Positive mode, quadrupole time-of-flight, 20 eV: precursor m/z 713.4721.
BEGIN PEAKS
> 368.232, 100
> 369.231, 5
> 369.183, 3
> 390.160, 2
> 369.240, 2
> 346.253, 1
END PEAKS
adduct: [2M+Na]+
formula: C20H31N3O2
fragments: 368.232 C20H31N3NaO2+
